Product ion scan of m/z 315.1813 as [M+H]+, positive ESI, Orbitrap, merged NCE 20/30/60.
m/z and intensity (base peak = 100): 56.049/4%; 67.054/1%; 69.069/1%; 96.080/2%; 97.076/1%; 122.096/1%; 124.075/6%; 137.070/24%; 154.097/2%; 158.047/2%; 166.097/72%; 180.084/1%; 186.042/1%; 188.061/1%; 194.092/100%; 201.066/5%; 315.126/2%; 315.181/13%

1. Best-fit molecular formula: C17H22N4O2
2. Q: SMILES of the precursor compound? CCc1nc(N)n(CC(=O)Nc2cccc(C)c2C)c(=O)c1C
